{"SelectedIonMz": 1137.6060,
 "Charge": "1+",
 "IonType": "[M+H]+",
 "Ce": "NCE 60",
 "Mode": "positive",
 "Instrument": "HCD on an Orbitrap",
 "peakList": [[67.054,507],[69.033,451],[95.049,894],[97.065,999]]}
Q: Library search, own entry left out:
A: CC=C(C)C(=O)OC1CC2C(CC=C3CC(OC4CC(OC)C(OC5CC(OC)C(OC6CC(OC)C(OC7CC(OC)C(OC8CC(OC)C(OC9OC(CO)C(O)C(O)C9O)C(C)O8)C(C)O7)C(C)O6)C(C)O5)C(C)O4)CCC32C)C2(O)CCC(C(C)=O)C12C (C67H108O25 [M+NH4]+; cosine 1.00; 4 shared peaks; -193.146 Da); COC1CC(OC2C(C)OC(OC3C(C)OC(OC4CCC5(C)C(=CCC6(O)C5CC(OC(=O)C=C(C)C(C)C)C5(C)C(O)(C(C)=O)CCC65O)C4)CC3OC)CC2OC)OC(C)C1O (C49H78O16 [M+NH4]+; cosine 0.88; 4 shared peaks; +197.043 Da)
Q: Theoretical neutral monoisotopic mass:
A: 1136.5979
Q: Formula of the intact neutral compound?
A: C55H92O24
Q: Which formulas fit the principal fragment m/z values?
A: 69.033 C4H5O+, 67.054 C5H7+
Q: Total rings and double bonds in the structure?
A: 10
Q: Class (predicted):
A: Steroidal glycosides
Q: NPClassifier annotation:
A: Terpenoids / Steroids / Pregnane steroids
Q: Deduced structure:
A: COC1CC(OC2CCC3(C)C(=CCC4(O)C3C(O)C(O)C3(C)C(C(C)O)CCC43O)C2)OC(C)C1OC1CC(OC)C(OC2CC(OC)C(OC3OC(C)C(OC4OC(CO)C(O)C(O)C4O)C(OC)C3O)C(C)O2)C(C)O1
Q: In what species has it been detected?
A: Hoya carnosa
